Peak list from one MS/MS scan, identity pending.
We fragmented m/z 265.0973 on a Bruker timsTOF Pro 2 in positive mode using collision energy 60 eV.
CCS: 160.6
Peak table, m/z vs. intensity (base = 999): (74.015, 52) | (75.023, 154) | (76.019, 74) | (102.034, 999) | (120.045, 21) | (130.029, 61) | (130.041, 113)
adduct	[M+H]+
fragments	130.041 C9H6O+; 130.029 C8H4NO+; 102.034 C7H4N+; 76.019 C5H2N+; 75.023 C6H3+
formula	C16H12N2O2
smiles	N#Cc1cccc(C(=O)N2CCOc3ccccc32)c1
